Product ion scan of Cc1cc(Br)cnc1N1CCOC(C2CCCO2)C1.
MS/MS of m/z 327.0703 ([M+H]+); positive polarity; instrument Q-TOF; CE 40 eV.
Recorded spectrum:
```
79.055 : 0.05
97.066 : 0.14
117.058 : 0.02
119.061 : 0.02
133.077 : 0.04
134.084 : 0.05
169.960 : 0.09
198.987 : 0.04
210.988 : 0.04
213.003 : 1.00
225.004 : 0.03
227.018 : 0.05
243.012 : 0.03
327.073 : 0.03
```
CCS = 161.3
